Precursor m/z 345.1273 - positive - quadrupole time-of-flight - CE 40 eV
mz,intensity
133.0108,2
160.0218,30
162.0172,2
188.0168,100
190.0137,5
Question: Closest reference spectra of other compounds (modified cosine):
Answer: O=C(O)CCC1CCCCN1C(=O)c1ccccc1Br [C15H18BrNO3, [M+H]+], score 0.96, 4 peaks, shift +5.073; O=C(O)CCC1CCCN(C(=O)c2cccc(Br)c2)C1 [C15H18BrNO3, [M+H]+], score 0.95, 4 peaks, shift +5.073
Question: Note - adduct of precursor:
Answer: [M+H]+
Question: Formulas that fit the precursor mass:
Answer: C18H20N2O3S (+1.6 ppm), C23H17FO2 (-3.6 ppm), C15H18F2N2O5 (+4.8 ppm), C11H17FN8O2S (+6.1 ppm), C9H19F2N6O4P (+7.8 ppm); 82 CHNOPSFCl formulas within 10 ppm
Question: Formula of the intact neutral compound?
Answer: C18H20N2O3S
Question: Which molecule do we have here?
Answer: methyl 2-{1-[4-(1,3-thiazol-4-yl)benzoyl]piperidin-2-yl}acetate
Question: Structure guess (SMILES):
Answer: O(C)C(=O)CC1CCCCN1C(=O)c1ccc(-c2cscn2)cc1
